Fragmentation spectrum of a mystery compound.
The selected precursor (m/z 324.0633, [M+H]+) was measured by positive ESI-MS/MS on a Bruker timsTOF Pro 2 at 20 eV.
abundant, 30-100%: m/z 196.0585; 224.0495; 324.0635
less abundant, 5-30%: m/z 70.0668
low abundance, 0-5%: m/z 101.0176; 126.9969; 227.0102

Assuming [M+H]+, what neutral mass results? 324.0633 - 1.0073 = 323.0560 Da.
formula_candidates=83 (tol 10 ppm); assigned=C11H12F3N3O3S; error=+2.7 ppm; rdbe=6
Product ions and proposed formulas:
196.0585 C7H9F3NO2+, loss of C4H4N2OS
70.0668 C4H8N+, loss of C7H5F3N2O3S; pyrrolinium (proline/pyrrolidine immonium)
Rough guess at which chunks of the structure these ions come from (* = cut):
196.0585 *C1CCCN1C(=O)OCC(F)(F)F
70.0668 *C1CCCN1*
Spectrum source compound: O=C(Nc1nccs1)C1CCCN1C(=O)OCC(F)(F)F, C11H12F3N3O3S.
